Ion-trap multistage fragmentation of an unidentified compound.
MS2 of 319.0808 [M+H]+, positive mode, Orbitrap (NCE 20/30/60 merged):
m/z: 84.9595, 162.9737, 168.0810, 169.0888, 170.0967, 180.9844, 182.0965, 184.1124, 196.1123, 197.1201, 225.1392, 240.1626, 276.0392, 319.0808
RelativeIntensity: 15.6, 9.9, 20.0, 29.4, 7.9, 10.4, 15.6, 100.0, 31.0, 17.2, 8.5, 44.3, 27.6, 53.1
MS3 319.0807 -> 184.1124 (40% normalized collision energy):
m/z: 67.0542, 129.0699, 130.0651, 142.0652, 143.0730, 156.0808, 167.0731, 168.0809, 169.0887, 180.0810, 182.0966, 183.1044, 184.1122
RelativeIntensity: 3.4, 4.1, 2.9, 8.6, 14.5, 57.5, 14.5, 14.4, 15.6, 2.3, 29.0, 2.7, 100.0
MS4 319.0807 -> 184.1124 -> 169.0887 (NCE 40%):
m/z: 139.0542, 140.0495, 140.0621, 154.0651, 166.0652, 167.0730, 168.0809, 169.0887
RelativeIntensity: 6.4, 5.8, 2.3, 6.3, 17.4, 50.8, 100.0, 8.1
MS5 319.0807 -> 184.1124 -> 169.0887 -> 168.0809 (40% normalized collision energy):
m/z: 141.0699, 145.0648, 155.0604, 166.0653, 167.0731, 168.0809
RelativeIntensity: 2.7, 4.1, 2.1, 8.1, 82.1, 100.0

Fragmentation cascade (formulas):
C16H20BrN2+ -(C3H6BrN)-> C13H14N+ -(CH3)-> C12H11N+ -(H)-> C12H10N+
formula	C16H19BrN2
smiles	CCN1CCn2c3c(c4cc(Br)ccc42)CCCC31
name	Antidepressant agent 1
